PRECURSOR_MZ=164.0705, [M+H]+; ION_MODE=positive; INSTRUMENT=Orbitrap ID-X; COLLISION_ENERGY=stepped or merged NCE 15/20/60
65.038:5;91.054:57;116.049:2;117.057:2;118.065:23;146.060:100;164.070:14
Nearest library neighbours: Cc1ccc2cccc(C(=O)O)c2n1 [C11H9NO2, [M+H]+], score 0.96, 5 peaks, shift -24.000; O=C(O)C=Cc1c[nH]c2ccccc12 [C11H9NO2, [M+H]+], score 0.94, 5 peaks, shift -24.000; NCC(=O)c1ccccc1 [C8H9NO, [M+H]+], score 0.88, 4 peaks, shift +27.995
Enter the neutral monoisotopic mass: 163.0633
Candidate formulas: C9H9NO2 (-0.6 ppm), C4H10ClN5 (+4.6 ppm)
MolecularFormula: C9H9NO2
For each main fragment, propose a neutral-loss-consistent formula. 146.060 C9H8NO+; 118.065 C8H8N+; 91.054 C7H7+
Diagnostic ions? 91.054 = benzyl/tropylium
Write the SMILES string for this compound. O=C(O)c1cccc2c1NCC2
